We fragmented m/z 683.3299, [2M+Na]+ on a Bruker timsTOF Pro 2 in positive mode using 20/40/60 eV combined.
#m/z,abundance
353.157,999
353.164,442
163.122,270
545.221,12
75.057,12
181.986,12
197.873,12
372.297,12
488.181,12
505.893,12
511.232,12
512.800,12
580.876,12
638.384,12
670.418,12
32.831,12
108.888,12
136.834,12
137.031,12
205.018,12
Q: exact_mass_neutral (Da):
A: 330.1692
Q: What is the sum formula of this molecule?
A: C17H22N4O3
Q: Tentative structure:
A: Cc1occc1-c1cc(NC(=O)N2CCC3CCC(C2)N3C)no1
